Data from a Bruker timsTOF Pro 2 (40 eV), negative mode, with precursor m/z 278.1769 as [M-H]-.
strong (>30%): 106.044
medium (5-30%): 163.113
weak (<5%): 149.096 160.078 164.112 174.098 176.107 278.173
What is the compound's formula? C16H25NO3. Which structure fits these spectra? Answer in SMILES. CC(C)COc1cccc(CNC(C(=O)O)C(C)C)c1.
